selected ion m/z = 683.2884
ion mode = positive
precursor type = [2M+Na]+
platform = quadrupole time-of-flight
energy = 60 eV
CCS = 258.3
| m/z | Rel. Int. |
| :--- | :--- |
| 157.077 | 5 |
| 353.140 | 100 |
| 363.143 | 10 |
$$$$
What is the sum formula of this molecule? C17H19FN4O2. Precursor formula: C34H38F2N8NaO4+. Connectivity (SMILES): Cc1c(C(=O)NC2CCN(Cc3ccc(F)cc3)C2=O)cnn1C.
